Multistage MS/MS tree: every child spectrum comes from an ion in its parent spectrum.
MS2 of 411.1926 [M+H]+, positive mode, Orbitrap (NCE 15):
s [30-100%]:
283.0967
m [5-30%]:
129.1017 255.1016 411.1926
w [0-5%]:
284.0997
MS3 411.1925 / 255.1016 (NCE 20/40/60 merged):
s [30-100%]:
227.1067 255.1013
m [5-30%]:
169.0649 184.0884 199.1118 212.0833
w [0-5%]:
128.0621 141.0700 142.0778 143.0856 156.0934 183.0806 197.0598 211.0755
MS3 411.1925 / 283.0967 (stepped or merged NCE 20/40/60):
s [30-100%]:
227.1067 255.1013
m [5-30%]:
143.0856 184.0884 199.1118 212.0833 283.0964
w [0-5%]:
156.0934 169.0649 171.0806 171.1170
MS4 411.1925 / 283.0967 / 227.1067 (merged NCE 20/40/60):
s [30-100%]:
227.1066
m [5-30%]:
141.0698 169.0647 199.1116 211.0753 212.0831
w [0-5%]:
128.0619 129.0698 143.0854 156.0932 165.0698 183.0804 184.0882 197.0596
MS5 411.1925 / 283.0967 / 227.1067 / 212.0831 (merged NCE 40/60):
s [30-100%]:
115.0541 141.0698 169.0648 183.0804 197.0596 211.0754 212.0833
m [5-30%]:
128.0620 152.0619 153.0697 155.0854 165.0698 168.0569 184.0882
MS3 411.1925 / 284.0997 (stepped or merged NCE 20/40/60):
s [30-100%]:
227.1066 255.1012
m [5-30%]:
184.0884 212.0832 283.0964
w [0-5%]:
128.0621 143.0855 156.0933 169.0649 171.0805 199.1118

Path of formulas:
C23H27N2O5+, minus C7H12N2O2 gives C16H15O3+
C23H27N2O5+, minus C6H12N2O gives C17H15O4+, minus C2O2 gives C15H15O2+, minus CH3 gives C14H12O2+
Q: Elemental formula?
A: C23H26N2O5
Q: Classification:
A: Phenylpropanoids and polyketides > Coumarins and derivatives > Furanocoumarins
Q: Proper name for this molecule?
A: 1-[(2,3,5,9-tetramethyl-7-oxo-7H-furo[3,2-g]chromen-6-yl)acetyl]piperidine-4-carboxamide
Q: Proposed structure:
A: Cc1oc2c(C)c3oc(=O)c(CC(=O)N4CCC(C(N)=O)CC4)c(C)c3cc2c1C
